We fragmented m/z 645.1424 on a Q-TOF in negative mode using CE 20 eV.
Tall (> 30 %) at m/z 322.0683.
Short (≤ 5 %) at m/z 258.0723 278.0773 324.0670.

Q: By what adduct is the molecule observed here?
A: [2M-H]-
Q: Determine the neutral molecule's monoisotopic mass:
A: 323.0751
Q: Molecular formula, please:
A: C11H15F2N3O4S
